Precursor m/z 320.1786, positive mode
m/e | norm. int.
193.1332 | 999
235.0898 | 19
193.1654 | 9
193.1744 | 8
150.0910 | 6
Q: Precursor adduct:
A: [M+H]+
Q: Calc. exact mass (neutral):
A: 319.1718
Q: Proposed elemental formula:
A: C17H25N3OS
Q: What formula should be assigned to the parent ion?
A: C17H26N3OS+
Q: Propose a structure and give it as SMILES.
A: COc1cccc(N2CCN(C(=S)NC3CCCC3)CC2)c1
Q: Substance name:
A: N-cyclopentyl-4-(3-methoxyphenyl)piperazine-1-carbothioamide
Q: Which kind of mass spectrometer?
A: Orbitrap ID-X
Q: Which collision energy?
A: NCE 20
